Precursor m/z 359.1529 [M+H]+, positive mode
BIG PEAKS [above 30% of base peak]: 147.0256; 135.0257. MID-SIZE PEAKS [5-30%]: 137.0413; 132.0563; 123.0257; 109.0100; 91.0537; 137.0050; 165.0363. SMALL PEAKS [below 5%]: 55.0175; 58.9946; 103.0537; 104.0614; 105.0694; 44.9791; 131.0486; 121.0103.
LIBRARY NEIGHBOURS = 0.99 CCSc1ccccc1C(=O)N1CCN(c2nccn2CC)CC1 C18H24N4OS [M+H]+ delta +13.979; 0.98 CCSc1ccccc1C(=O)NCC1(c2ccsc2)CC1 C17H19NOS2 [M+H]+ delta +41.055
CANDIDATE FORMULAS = C15H26ClF3N2S (-0.3 ppm), C18H22N4O2S (-2.0 ppm), C20H23ClN2O2 (+2.3 ppm); 39 CHNOPSFCl formulas within 5 ppm
FORMULA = C18H22N4O2S
PRECURSOR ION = C18H23N4O2S+
SMILES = CCSc1ccccc1C(=O)N1CCC(n2cc(NC(C)=O)cn2)C1
INSTRUMENT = Orbitrap ID-X
COLLISION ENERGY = NCE 60
